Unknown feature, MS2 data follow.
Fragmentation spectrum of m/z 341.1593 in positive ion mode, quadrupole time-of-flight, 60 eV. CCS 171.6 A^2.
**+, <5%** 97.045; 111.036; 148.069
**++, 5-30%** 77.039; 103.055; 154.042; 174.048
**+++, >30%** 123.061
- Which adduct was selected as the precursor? [M+H]+
- For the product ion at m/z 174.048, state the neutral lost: C10H14FN
- What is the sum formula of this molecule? C16H19F3N4O
- What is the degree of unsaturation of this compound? 8
- Structural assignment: Cc1cc(F)ccc1CC(C)NC(=O)Nc1ccn(CC(F)F)n1
